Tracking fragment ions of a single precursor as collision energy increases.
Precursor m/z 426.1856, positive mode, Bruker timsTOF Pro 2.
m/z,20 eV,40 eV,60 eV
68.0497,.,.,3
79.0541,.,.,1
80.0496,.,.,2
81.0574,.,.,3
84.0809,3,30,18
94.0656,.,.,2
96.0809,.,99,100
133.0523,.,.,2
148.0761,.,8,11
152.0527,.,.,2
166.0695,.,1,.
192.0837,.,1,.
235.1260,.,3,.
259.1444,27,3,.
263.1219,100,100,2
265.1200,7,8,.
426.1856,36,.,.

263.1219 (C14H19N2OS+) dominates at low energy and 96.0809 (C6H10N+) at high energy.
Which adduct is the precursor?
[M+H]+
Key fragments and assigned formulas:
263.1219 C14H19N2OS+, 259.1444 C15H19N2O2+, 148.0761 C9H10NO+, 96.0809 C6H10N+, 84.0809 C5H10N+
So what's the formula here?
C23H27N3O3S
Structure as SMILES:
c1cc(NC(=O)CN2CCCCC2C(=O)Nc2ccc3c(c2)CCO3)cc(SC)c1
